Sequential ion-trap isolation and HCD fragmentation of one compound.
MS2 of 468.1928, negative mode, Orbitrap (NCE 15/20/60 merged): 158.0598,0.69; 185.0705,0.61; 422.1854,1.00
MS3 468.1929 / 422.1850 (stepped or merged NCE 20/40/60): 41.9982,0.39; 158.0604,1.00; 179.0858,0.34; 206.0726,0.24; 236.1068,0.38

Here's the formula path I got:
C28H26N3O4-, minus CH2O2 gives C27H24N3O2-
Q: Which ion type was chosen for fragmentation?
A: [M+HCOO]-
Q: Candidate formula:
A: C27H25N3O2
Q: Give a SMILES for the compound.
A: C1(=O)c2ccccc2C(C(=O)NCCc2c[nH]c3ccccc23)C(c2ccccc2)N1C
